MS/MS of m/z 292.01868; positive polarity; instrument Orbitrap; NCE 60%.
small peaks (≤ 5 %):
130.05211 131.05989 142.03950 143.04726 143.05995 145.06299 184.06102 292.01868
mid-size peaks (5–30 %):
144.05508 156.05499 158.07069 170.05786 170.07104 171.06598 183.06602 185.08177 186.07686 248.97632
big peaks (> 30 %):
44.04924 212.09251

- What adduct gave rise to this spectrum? [M+H]+
- Which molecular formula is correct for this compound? C11H10BrN5
- Which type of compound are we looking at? Organoheterocyclic compounds > Diazanaphthalenes > Benzodiazines
- Notes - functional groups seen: aniline nitrogen; guanidine; benzene ring; aryl bromide
- SMILES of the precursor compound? Brc1c(NC2=NCCN2)ccc2nccnc12
- Record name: brimonidine
